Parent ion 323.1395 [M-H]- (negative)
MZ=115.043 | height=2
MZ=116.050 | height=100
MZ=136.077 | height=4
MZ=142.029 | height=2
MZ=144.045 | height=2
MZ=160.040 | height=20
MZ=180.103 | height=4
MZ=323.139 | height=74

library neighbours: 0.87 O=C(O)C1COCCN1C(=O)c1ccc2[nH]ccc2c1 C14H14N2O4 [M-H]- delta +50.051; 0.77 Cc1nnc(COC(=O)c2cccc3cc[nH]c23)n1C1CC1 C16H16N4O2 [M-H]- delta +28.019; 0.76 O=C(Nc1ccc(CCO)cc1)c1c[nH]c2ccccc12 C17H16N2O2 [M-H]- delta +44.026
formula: C19H20N2O3
fragments: 180.103 C10H14NO2-; 160.040 C9H6NO2-; 136.077 C8H10NO-; 116.050 C8H6N-
smiles: O=C(OC1CC2CC3CC(C1)N2CC3=O)c1c[nH]c2ccccc12
name: dolasetron
instrument: Orbitrap ID-X, MSn scans merged into one pseudo-MS2
collision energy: merged NCE 20/40/45/60
